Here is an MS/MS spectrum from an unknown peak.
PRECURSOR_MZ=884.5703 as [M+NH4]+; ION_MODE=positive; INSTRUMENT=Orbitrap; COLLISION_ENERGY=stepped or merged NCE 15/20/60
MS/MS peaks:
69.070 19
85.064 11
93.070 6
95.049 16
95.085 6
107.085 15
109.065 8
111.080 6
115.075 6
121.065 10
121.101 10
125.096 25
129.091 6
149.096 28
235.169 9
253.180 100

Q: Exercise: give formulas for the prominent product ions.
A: 253.180 C15H25O3+, 149.096 C10H13O+, 125.096 C8H13O+, 95.049 C6H7O+, 69.070 C5H9+
Q: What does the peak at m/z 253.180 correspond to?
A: C15H25O3+
Q: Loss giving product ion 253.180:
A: C32H57NO11
Q: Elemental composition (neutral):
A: C47H78O14
Q: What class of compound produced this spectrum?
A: Fatty acids and conjugates
Q: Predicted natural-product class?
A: Polyketides > Polyethers > Polyether ionophores
Q: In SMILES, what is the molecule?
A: COC1CCC(OC2CC(C3(C)CCC4(CC(O)C(C)C(C(C)C=C(C)C(=O)C(C)CC(C)C(=O)O)O4)O3)OC3(OC(C4OC(O)(CO)C(C)CC4C)CC3C)C2C)OC1C
Q: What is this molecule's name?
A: Dianemycin
